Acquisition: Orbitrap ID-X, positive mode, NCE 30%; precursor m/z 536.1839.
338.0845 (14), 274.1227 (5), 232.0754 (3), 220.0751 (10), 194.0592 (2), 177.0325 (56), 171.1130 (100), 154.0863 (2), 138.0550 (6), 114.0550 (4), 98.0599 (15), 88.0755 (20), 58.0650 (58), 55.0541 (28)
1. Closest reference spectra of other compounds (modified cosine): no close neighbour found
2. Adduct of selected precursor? [M+H]+
3. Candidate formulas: C23H29F4N3O5S (+0.4 ppm), C20H34Cl2F3N5O2S (+0.7 ppm), C21H29N9O4S2 (-3.3 ppm); 220 CHNOPSFCl formulas within 5 ppm
4. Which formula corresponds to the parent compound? C23H29F4N3O5S
5. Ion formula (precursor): C23H30F4N3O5S+
6. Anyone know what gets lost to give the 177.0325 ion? C15H25N3O5S
7. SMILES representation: CCC(NC(=O)C(CS(=O)(=O)CC1CC1)NC(c1ccc(F)cc1)C(F)(F)F)C(=O)C(=O)NC1CC1
